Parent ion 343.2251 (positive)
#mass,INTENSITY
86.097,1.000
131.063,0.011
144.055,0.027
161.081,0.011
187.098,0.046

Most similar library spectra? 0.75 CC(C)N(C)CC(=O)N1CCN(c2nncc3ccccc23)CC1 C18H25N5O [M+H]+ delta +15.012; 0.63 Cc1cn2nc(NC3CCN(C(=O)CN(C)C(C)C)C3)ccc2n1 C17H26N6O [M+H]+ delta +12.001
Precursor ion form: [M+H]+
MONOISOTOPIC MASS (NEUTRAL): 342.2168
Predicted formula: C18H26N6O
Identify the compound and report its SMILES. CCN(CC)CC(=O)N1CCN(c2nc(N)c3ccccc3n2)CC1
Instrument: Bruker timsTOF Pro 2
Which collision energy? 60 eV
Collision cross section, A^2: 182.0
